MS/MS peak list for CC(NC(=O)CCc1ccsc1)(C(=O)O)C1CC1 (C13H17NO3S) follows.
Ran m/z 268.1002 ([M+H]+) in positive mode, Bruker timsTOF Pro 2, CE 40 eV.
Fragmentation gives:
Strong: 97.0118, 111.0271
Medium: 84.0818, 95.0501, 112.0764, 113.0605, 139.0218
Weak: 77.0401, 130.0871
Collision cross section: 155.4
